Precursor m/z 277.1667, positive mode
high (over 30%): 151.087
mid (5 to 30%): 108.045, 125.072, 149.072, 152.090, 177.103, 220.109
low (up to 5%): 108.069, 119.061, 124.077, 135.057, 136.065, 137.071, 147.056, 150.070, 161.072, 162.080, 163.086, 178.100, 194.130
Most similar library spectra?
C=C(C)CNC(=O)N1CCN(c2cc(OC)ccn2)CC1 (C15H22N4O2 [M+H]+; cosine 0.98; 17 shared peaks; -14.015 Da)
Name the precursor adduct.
[M+H]+
Possible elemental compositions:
C14H20N4O2 (+2.9 ppm), C12H25N2O3P (-3.1 ppm), C14H28OS2 (+4.6 ppm), C9H21ClN8 (+6.0 ppm), C9H20F4N4O (+7.6 ppm); 9 CHNOPSFCl formulas within 10 ppm
Which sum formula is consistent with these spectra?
C14H20N4O2
Give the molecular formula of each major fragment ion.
220.109 C11H14N3O2+; 177.103 C10H13N2O+; 151.087 C8H11N2O+; 125.072 C6H9N2O+; 108.045 C6H6NO+
Putative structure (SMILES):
C=CCNC(=O)N1CCN(c2cc(OC)ccn2)CC1
MS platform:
Bruker timsTOF Pro 2
CE:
40 eV
Collision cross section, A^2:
160.2
